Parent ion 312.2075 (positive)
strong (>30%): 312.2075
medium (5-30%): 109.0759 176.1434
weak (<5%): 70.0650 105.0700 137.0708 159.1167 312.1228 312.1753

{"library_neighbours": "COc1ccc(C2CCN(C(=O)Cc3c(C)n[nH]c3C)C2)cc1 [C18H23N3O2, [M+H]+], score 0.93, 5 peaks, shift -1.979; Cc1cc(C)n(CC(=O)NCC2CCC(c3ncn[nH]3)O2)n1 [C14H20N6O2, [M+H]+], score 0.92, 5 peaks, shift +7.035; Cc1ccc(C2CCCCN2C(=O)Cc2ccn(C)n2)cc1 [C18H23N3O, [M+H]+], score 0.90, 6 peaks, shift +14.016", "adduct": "[M+H]+", "formula": "C19H25N3O", "fragments": "176.1434 C12H18N+, 137.0708 C7H9N2O+, 109.0759 C6H9N2+", "groups": "amide, benzene ring, pyrrolidine, pyrazole", "smiles": "n1[nH]c(C)c(CC(=O)N2CCCC2Cc2ccccc2C)c1C", "instrument": "Orbitrap ID-X", "collision_energy": "20% (normalized)"}
